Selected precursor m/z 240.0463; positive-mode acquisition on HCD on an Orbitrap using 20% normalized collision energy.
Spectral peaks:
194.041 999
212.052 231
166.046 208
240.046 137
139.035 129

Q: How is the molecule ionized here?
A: [M+H]+
Q: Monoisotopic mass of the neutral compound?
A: 239.0394
Q: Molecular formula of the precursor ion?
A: C11H8F2NO3+
Q: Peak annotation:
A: 212.052 C10H8F2NO2+, 194.041 C10H6F2NO+, 166.046 C9H6F2N+
Q: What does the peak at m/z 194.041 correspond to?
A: C10H6F2NO+
Q: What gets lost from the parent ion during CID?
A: CO (carbon monoxide) to 212.052; CH2O2 (formic acid (or H2O + CO)) to 194.041
Q: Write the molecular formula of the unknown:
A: C11H7F2NO3
Q: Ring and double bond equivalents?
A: 8
Q: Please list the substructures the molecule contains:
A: carboxylic acid, benzene ring, aryl fluoride
Q: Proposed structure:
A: O=C(O)Cc1coc(-c2ccc(F)c(F)c2)n1
